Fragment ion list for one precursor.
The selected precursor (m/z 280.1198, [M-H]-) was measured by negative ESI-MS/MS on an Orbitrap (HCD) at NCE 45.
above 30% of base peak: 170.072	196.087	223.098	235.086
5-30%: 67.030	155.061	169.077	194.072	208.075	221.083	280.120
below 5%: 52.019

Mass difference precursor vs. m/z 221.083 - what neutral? C2H5NO
MolecularFormula: C15H15N5O
Note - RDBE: 11
Structural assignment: OCCn1cc(Nc2ccnc(-c3ccccc3)n2)cn1
